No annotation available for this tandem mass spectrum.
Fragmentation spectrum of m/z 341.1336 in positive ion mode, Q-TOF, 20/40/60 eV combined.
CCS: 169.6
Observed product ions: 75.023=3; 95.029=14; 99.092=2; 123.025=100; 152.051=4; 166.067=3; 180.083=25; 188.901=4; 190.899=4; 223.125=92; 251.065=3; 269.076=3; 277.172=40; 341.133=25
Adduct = [M+H]+
Neutral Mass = 340.1257
Precursor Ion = C16H22FN2O3S+
Fragments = 269.076 C12H14FN2O2S+; 251.065 C12H12FN2OS+; 223.125 C12H16FN2O+; 180.083 C10H11FNO+; 152.051 C8H7FNO+; 123.025 C7H4FO+; 95.029 C6H4F+
Formula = C16H21FN2O3S
Rdbe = 7
Groups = amide, sulfonamide, benzene ring, aryl fluoride
Smiles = O=C(c1ccccc1F)N1CCCN(S(=O)(=O)CC2CC2)CC1
Name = 1-cyclopropylmethanesulfonyl-4-(2-fluorobenzoyl)-1,4-diazepane
